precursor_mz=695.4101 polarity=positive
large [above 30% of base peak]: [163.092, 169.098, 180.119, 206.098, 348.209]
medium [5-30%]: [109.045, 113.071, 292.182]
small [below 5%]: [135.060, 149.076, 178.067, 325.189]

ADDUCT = [2M+H]+
FORMULA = C19H26FN3O2
SMILES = CCC(=O)N1CCC(NC(=O)N2CCC(c3cccc(F)c3)CC2)C1
INSTRUMENT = Bruker timsTOF Pro 2
COLLISION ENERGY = 60 eV
CCS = 258.4
